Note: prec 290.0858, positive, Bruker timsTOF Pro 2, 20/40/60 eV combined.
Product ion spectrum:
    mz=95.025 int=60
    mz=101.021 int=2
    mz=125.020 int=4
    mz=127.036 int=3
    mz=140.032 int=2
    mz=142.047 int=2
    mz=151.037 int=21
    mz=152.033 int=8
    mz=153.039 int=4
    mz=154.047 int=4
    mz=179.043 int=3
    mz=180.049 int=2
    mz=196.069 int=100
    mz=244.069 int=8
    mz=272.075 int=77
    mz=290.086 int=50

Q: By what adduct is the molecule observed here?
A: [M+H]+
Q: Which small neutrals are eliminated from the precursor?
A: H2O (water) to 272.075
Q: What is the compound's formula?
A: C13H9F2N5O
Q: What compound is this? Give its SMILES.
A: O=C(Nc1cc(-c2cccc(F)c2F)n[nH]1)c1cc[nH]n1
